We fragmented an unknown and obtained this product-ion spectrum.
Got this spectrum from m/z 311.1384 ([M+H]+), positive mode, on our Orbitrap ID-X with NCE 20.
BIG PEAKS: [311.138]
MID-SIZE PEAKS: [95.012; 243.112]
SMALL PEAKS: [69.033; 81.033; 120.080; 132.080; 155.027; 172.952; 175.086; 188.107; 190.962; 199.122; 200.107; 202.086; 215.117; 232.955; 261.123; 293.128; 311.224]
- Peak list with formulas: 243.112 C14H15N2O2+; 95.012 C5H3O2+
- Loss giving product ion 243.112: C4H4O
- Molecular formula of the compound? C18H18N2O3
- Note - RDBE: 11
- Which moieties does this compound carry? amide; benzene ring; furan
- Please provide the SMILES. c1ccoc1C(=O)N1CCc2ccc(NC(=O)C3CC3)cc2C1
